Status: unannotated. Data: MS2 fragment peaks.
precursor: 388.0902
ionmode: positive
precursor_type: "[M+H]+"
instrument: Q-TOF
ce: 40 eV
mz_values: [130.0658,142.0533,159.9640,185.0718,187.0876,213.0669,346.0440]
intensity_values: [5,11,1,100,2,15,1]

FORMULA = C17H17N5O2S2
SMILES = CCCSc1nnc(NC(=O)c2nn(-c3cccc(C)c3)ccc2=O)s1
